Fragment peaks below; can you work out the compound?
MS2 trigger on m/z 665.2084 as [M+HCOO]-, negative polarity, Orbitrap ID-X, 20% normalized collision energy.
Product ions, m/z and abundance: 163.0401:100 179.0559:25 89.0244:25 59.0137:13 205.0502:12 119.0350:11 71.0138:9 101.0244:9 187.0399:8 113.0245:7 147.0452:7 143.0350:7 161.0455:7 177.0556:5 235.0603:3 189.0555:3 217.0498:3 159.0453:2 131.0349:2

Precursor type [M+HCOO]-; M(neutral) = 665.2084 - 44.9982 = 620.2102 Da.
Note: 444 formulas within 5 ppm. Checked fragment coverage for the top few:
C28H38F2O11S -0.1 ppm, 100%
C24H29FN10O9 -0.2 ppm, 100%
C30H36O14 -0.5 ppm, 100%
Parsimony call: C30H36O14 (-0.5 ppm, RDBE 13) beats C28H38F2O11S, which covers the fragments equally but needs more heteroatom kinds.
Annotated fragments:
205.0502 C11H9O4-, loss of C20H28O12
187.0399 C11H7O3-, loss of C20H30O13
179.0559 C6H11O6-, loss of C25H26O10
163.0401 C9H7O3-, loss of C22H30O13
119.0350 C4H7O4-, loss of C27H30O12
101.0244 C4H5O3-, loss of C27H32O13
89.0244 C3H5O3-, loss of C28H32O13
71.0138 C3H3O2-, loss of C28H34O14
59.0137 C2H3O2-, loss of C29H34O14; acetate or sugar cross-ring ion
Compound: O=C(C=Cc1ccccc1)OC1C(OC23C=COC(OC4OC(CO)C(O)C(O)C4O)C2C(C)=CC3=O)OC(C)C(O)C1O; Formula: C30H36O14
